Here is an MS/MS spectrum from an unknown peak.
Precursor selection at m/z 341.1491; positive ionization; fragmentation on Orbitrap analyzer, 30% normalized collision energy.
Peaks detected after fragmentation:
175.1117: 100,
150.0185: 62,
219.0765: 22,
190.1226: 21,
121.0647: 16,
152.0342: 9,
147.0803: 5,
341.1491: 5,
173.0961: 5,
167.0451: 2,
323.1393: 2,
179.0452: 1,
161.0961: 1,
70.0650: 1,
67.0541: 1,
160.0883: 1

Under [M+H]+, neutral M equals 341.1491 - 1.0073 = 340.1418 Da.
31 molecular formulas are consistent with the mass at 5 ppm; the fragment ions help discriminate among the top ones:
C17H22F2N2OS -0.8 ppm, 100%
C19H20N2O4 -1.4 ppm, 100%
C16H21FN2O5 -4.8 ppm, 100%
Equal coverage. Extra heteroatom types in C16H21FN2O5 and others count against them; C19H20N2O4 stands (-1.4 ppm, RDBE 11).
Identify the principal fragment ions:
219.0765 C11H11N2O3+, loss of C8H10O
190.1226 C12H16NO+, loss of C7H5NO3
175.1117 C12H15O+, loss of C7H6N2O3
152.0342 C7H6NO3+, loss of C12H15NO
150.0185 C7H4NO3+, loss of C12H17NO
147.0803 C10H11O+, loss of C9H10N2O3
121.0647 C8H9O+, loss of C11H12N2O3
Cleaved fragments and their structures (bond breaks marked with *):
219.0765 *C1CCCN1C(=O)c1cncc(C(=O)O)c1
190.1226 *N1CCCC1Cc1cccc(OC)c1
175.1117 *CCCC(*)Cc1cccc(OC)c1
152.0342 *C(=O)c1cncc(C(=O)O)c1
The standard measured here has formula C19H20N2O4 and structure COc1cccc(CC2CCCN2C(=O)c2cncc(C(=O)O)c2)c1.
